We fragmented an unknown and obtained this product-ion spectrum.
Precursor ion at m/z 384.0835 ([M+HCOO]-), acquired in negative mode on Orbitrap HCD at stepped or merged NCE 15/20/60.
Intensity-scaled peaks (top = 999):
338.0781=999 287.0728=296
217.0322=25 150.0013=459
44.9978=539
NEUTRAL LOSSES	CH2O2 (formic acid from the adduct) to 338.0781
FORMULA	C15H15F2N3O2S
RDBE	9
SMILES	O=C(Nc1ccc(SC(F)F)cc1)c1cc2n(n1)CCCC2O
